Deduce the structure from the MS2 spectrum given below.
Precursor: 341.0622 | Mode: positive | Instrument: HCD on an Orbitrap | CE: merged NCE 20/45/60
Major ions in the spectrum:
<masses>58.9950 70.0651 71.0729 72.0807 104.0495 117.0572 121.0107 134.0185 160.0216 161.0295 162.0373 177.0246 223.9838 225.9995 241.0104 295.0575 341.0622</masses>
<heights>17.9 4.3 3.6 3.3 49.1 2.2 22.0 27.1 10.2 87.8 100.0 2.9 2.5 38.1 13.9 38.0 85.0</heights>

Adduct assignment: [M+H]+. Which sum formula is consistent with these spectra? C14H16N2O4S2. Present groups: carboxylic acid, sulfonamide, benzene ring, thiazole. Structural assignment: S(=O)(=O)(NC(C(=O)O)C(C)C)c1cnc(-c2ccccc2)s1.
